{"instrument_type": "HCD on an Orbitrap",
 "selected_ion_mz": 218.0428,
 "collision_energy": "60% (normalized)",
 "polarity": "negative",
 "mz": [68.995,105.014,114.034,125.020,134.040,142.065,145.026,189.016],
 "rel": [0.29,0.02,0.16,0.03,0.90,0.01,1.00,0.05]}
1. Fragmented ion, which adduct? [M-H]-
2. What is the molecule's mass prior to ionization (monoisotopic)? 219.0507
3. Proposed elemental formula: C9H8F3NO2
4. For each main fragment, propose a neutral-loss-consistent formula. 145.026 C7H4F3-; 134.040 C8H5FN-; 125.020 C7H3F2-; 114.034 C8H4N-; 68.995 CF3-
5. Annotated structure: O=C(O)CNc1ccccc1C(F)(F)F
